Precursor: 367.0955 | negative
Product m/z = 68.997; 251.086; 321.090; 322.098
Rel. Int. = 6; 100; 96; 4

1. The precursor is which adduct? [M+HCOO]-
2. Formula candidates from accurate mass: C13H20FO6P (-2.7 ppm), C13H17F3N2O2S (+3.1 ppm), C7H20ClFN6O3S (-5.3 ppm); 68 CHNOPSFCl formulas within 10 ppm
3. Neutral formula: C13H17F3N2O2S
4. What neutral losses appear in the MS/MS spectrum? CH2O2 (formic acid from the adduct) to 321.090
5. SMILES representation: O=C(NC1CCN(CC(O)C(F)(F)F)CC1)c1ccsc1
6. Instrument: Bruker timsTOF Pro 2
7. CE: stepped 20/40 eV
8. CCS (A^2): 175.4
